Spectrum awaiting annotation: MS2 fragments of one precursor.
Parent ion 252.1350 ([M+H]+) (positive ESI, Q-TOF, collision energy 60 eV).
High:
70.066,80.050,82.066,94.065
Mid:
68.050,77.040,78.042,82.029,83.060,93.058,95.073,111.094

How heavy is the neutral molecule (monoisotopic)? 251.1270. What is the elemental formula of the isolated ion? C12H18N3O3+. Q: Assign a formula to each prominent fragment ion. 94.065 C6H8N+, 82.066 C5H8N+, 80.050 C5H6N+, 70.066 C4H8N+, 68.050 C4H6N+. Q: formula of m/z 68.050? C4H6N+. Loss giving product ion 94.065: C6H10N2O3. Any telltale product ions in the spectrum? 70.066 = pyrrolinium (proline/pyrrolidine immonium). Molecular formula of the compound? C12H17N3O3. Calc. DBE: 6. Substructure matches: lactam. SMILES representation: CCCc1nn(C2CCN(C3CC3)C2=O)c(=O)o1.
